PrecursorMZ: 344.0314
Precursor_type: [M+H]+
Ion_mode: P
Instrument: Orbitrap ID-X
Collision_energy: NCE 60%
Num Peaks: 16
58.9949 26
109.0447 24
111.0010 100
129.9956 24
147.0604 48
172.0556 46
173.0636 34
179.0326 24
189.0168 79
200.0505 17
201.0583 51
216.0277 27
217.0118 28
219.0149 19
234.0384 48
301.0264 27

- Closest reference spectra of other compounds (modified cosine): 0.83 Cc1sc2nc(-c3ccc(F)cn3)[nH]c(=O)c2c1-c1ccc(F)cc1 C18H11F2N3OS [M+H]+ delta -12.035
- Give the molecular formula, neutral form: C16H10FN3OS2
- Molecular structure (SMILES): c1csc(-c2nc3sc(C)c(-c4ccc(F)cc4)c3c(=O)[nH]2)n1
